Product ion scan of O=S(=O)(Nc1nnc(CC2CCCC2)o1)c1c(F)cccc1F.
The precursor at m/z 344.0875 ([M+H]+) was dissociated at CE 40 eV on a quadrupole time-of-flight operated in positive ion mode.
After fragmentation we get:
m/z (Th):
99.043,101.020,113.020,129.015,141.026,166.098,176.982
intensity:
15,10,50,87,29,6,100
